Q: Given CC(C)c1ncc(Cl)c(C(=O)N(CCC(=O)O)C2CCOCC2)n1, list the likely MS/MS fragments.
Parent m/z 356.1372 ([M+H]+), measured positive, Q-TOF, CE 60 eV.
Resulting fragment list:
212.059/0.02|200.059/0.11|183.033/0.04|182.048/0.06|157.054/0.11|155.038/0.91|142.030/0.04|141.022/0.04|112.991/1.00|85.980/0.16|85.066/0.05
